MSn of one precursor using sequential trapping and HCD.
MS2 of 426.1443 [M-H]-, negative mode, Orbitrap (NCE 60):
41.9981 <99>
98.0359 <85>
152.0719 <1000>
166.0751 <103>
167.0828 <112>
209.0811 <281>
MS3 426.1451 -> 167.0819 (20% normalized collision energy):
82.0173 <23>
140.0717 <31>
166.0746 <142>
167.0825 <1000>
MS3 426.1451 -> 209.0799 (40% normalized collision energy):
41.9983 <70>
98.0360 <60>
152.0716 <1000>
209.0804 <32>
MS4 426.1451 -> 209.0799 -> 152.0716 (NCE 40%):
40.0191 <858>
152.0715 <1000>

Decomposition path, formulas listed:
C20H20F4N3O3- -(C12H9F4NO)-> C8H11N2O2-
Elemental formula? C20H21F4N3O3
Write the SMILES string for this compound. Fc1cc(C(F)(F)F)cc(C2(CNC(=O)Nc3cc(C4CCOCC4)on3)CC2)c1
What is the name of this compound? 3-({1-[3-fluoro-5-(trifluoromethyl)phenyl]cyclopropyl}methyl)-1-[5-(oxan-4-yl)-1,2-oxazol-3-yl]urea
